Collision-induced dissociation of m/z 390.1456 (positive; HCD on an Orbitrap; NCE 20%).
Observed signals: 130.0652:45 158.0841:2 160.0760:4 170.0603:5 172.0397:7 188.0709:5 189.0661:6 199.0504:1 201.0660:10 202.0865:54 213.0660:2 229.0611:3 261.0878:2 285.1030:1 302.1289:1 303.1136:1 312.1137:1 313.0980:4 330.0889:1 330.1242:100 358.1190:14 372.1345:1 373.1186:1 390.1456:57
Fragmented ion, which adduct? [M+H]+. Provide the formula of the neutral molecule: C22H19N3O4. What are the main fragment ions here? 358.1190 C21H16N3O3+; 330.1242 C20H16N3O2+; 202.0865 C12H12NO2+; 201.0660 C11H9N2O2+; 130.0652 C9H8N+. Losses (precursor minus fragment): CH4O (methanol) to 358.1190. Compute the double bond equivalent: 15. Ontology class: Carboxylic acids and derivatives. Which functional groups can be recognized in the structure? ester, amide, methoxy, benzene ring, pyridine, indole. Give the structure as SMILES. COC(=O)C(Cc1c[nH]c2ccccc12)NC(=O)c1cc(=O)[nH]c2ccccc12.
